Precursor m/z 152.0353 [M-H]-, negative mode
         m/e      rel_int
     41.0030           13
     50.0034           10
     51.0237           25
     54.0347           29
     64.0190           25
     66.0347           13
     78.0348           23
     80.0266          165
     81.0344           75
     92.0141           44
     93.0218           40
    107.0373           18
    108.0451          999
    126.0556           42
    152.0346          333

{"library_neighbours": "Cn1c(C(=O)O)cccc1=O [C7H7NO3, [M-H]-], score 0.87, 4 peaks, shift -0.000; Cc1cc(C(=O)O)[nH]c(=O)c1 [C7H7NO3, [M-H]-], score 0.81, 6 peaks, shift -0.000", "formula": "C7H7NO3", "fragments": "108.0451 C6H6NO-; 93.0218 C5H3NO-; 92.0141 C5H2NO-", "neutral_losses": "CO2 (carbon dioxide) to 108.0451", "class": "Organoheterocyclic compounds > Pyridines and derivatives > Pyridinecarboxylic acids and derivatives", "name": "1-methyl-6-oxo-1,6-dihydropyridine-3-carboxylic acid", "smiles": "Cn1cc(C(=O)O)ccc1=O", "instrument": "Orbitrap ID-X, MSn scans merged into one pseudo-MS2", "collision_energy": "merged NCE 15/20/40/60"}
